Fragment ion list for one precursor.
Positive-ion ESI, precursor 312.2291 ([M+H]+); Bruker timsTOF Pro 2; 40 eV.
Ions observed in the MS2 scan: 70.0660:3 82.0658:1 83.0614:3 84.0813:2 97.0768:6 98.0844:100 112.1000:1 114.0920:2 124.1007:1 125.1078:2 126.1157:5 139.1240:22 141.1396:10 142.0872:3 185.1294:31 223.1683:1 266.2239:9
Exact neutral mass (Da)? 311.2209
What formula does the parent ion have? C16H30N3O3+
What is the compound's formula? C16H29N3O3
What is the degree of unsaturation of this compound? 4
Q: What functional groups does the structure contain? carboxylic acid, amide, tertiary amine, piperazine
What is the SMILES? CCC(C(=O)O)N1CCN(CC(=O)NC2CCCCC2)CC1
